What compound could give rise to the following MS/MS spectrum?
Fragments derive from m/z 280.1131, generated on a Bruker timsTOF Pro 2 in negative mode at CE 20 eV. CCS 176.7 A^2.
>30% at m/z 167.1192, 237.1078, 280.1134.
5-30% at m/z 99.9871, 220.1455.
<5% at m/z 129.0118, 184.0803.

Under [M-H]-, neutral M equals 280.1131 + 1.0073 = 281.1204 Da.
Considering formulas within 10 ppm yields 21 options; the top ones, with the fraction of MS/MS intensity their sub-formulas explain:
C10H20FN3O3S -2.0 ppm, 91%
C13H19N3O2S +2.1 ppm, 99%
C8H14F3N7O -2.9 ppm, 86%
C10H17F2N3O4 +5.9 ppm, 88%
C13H19N3O2S is favoured by the fragmentation data (+2.1 ppm; RDBE 6).
Peak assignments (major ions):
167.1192 C9H15N2O-, loss of C4H3NOS
99.9871 C3H2NOS-, loss of C10H16N2O
Explained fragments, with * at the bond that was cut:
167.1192 *NC(=O)C1CCN(C2CC2)CC1
99.9871 *c1csc(=O)[nH]1
ID: C1CN(C2CC2)CCC1C(=O)NCc1csc(=O)[nH]1  FORMULA: C13H19N3O2S
